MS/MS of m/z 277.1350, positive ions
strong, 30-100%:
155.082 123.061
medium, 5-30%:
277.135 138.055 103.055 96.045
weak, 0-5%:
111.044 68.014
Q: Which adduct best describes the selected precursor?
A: [M+H]+
Q: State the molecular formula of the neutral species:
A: C15H17FN2O2
Q: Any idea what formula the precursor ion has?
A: C15H18FN2O2+
Q: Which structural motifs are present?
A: amide, benzene ring, aryl fluoride
Q: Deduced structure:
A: CCc1noc(C)c1C(=O)NC(C)c1cccc(F)c1
Q: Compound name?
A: 3-ethyl-N-[1-(3-fluorophenyl)ethyl]-5-methyl-1,2-oxazole-4-carboxamide
Q: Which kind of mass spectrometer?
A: Bruker timsTOF Pro 2
Q: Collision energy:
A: 20 eV
Q: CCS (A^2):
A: 162.6
